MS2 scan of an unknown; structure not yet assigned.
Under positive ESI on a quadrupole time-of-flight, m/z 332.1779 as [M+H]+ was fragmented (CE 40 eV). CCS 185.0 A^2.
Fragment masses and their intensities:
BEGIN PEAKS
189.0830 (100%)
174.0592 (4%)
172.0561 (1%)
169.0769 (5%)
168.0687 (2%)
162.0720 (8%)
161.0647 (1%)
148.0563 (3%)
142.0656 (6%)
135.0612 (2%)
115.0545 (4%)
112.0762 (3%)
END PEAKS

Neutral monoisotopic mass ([M+H]+): 332.1779 - 1.0073 = 331.1706 Da
Considering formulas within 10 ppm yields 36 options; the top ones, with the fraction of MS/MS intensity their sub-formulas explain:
C9H24F2N7O2P +2.7 ppm, 89%
C18H22FN3O2 +3.1 ppm, 99%
C8H20F3N9O2 +4.3 ppm, 90%
C18H22FN3O2 (+3.1 ppm, RDBE 9) gives the best fit to the product ions.
Explaining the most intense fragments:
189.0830 C11H10FN2+, loss of C7H13NO2
174.0592 C10H7FN2+, loss of C8H16NO2
162.0720 C10H9FN+, loss of C8H14N2O2
148.0563 C9H7FN+, loss of C9H16N2O2
Interpreted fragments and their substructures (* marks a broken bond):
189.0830 *C(C)c1ccc(-n2cccn2)c(F)c1
174.0592 *C(*)c1ccc(-n2cccn2)c(F)c1
Identification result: N-[(1R)-1-[3-fluoro-4-(1H-pyrazol-1-yl)phenyl]ethyl]-2-[1-(methoxymethyl)cyclopropyl]acetamide (C18H22FN3O2) with SMILES COCC1(CC(=O)NC(C)c2ccc(-n3cccn3)c(F)c2)CC1.
